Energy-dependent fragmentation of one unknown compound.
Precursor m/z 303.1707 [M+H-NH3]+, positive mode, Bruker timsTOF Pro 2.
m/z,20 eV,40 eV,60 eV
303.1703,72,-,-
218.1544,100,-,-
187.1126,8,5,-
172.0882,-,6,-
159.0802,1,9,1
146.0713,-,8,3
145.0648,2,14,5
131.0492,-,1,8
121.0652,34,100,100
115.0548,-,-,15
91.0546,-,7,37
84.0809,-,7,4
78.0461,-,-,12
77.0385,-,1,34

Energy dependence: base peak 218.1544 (C14H20NO+) at low CE -> 121.0652 (C8H9O+) at high CE.
Molecular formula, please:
C17H25N3O3
Structure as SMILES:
COc1ccc(C2CCCCCN2CCC(=O)NC(N)=O)cc1
